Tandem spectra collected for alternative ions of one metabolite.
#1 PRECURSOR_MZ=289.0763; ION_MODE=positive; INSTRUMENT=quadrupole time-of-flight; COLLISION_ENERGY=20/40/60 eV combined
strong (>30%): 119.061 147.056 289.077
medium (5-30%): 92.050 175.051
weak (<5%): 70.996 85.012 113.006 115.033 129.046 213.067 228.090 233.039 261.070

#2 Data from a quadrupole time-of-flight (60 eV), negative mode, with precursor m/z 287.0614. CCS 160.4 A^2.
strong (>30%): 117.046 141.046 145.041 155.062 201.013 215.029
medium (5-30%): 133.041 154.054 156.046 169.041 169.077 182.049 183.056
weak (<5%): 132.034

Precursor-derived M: 288.0690 from 289.0763 as [M+H]+; 288.0687 from 287.0614 as [M-H]-.
Formula	C13H12N4O2S
Fragments	from the [M+H]+ precursor, 175.051 C9H7N2O2+, 147.056 C8H7N2O+, 119.061 C7H7N2+, 115.033 C4H7N2S+, 92.050 C6H6N+
Smiles	CCc1nnsc1C(=O)N1CC(=O)Nc2ccccc21
